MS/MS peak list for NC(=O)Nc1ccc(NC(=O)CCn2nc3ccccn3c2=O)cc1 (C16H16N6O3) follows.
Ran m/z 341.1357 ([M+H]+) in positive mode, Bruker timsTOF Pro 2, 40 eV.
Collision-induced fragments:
136.0514 [100]
148.0510 [16]
171.0559 [10]
188.0816 [5]
189.0664 [6]
190.0641 [4]
CCS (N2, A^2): 185.5
